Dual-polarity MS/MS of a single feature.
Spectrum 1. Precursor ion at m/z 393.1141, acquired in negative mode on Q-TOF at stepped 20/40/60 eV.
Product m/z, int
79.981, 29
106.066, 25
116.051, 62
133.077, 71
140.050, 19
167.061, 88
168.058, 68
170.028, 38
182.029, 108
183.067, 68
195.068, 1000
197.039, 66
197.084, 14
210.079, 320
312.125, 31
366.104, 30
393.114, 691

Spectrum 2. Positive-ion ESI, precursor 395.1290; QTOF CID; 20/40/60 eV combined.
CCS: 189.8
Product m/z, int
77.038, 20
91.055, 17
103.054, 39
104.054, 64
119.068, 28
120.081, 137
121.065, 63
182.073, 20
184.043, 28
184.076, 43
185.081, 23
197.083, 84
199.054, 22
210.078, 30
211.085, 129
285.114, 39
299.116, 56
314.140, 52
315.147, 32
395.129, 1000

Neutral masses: 394.1214 from 393.1141 as [M-H]-; 394.1217 from 395.1290 as [M+H]+.
- Formula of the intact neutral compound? C19H18N6O2S
- MS2 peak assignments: from the [M-H]- precursor, 210.079 C11H8N5-, 197.039 C8H9N2O2S-, 195.068 C11H7N4-, 182.029 C8H8NO2S-, 116.051 C8H6N-
- Structure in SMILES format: Cc1cc(S(N)(=O)=O)ccc1CNc1ccc2nnc(-c3ccccc3)n2n1
